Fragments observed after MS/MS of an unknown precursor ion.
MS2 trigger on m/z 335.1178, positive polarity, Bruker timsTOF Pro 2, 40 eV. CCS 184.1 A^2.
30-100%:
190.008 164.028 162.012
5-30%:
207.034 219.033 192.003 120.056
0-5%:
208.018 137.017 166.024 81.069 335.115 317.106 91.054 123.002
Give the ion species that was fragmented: [M+H]+
Elemental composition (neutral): C15H18N4O3S
Detected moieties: amide, alcohol, thiazole, pyrimidine
Predicted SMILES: c1(-c2ncccn2)ncc(C(=O)NCC(O)C2CCOCC2)s1
